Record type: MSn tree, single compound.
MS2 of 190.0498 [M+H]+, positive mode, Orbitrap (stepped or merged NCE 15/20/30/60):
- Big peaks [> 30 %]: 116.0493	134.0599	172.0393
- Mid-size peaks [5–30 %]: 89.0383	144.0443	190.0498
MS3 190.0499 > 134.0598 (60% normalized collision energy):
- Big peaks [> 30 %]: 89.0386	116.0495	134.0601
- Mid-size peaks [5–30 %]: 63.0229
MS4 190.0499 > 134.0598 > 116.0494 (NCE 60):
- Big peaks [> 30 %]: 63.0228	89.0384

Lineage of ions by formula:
C10H8NO3+ -(C2O2)-> C8H8NO+ -(H2O)-> C8H6N+
Question: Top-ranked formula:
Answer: C10H7NO3
Question: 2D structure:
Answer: O=C(O)c1ccc2cccnc2c1O
